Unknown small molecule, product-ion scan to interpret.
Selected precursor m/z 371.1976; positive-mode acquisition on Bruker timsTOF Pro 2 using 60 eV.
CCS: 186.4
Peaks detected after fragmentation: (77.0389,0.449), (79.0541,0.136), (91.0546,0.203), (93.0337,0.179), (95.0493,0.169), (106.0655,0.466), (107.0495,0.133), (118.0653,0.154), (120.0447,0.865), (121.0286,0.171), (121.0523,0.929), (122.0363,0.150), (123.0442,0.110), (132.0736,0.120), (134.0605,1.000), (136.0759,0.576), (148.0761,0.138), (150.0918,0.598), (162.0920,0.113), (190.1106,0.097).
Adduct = [M+H]+
Neutral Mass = 370.1893
Precursor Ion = C21H27N2O4+
Fragments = 134.0605 C8H8NO+; 121.0523 C7H7NO+; 120.0447 C7H6NO+
Diagnostic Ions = 77.0389 = phenyl
Formula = C21H26N2O4
Rdbe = 10
Groups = amide, methoxy, aniline nitrogen, benzene ring, piperazine
Smiles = CCOc1ccccc1OCC(=O)N1CCN(c2ccccc2OC)CC1
